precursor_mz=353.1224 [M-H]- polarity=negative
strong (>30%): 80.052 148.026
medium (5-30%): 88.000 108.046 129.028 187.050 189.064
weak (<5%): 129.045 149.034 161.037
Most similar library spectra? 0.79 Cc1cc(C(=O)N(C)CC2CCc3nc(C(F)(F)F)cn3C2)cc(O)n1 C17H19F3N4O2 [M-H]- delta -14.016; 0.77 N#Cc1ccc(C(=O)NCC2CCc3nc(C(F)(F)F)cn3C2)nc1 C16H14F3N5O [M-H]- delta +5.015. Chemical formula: C16H17F3N4O2. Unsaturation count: 9. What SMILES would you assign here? Cn1ccc(C(=O)NCC2CCc3nc(C(F)(F)F)cn3C2)cc1=O. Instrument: Bruker timsTOF Pro 2. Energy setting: 60 eV. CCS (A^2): 187.2.
